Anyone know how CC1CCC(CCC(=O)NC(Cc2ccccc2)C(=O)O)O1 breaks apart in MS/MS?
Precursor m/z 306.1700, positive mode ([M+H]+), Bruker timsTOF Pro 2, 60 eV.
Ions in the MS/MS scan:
{"x": [77.039, 79.055, 80.063, 81.071, 85.029, 91.055, 93.071, 95.086, 103.055, 107.048, 120.082, 128.050], "relInt": [37, 61, 4, 100, 4, 20, 19, 48, 61, 3, 98, 17]}
Collision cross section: 171.3
